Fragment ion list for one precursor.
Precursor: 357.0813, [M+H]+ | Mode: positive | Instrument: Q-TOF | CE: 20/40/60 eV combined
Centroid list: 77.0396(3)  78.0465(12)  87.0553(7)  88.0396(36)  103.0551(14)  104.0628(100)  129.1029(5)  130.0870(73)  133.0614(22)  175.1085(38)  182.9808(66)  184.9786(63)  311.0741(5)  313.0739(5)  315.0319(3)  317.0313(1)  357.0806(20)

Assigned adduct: [M+H]+. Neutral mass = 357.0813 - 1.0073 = 356.0740 Da.
Allowing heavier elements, C15H21BrN2O3 fits at +1.3 ppm (RDBE 6).
With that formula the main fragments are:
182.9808 C8H8Br+, loss of C7H14N2O3
175.1085 C7H15N2O3+, loss of C8H7Br
133.0614 C4H9N2O3+, loss of C11H13Br
130.0870 C6H12NO2+, loss of C9H10BrNO
104.0628 C8H8+, loss of C7H14BrN2O3
103.0551 C8H7+, loss of C7H15BrN2O3
88.0396 C3H6NO2+, loss of C12H16BrNO
Conclusion: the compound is CC(NC(=O)CN(CC(=O)O)C(C)C)c1ccc(Br)cc1, formula C15H21BrN2O3.
